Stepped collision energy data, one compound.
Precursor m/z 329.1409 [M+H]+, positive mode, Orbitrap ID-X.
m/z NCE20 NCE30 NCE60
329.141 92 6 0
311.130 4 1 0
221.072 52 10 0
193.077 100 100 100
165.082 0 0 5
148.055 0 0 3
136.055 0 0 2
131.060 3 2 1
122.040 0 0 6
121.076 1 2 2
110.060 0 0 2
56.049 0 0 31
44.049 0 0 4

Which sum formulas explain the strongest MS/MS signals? 221.072 C11H10FN2O2+; 193.077 C10H10FN2O+; 56.049 C3H6N+. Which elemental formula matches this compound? C17H17FN4O2. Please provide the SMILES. N1(c2ccc(F)cc2)CCN(CC(=O)NCc2ccccn2)C1=O.
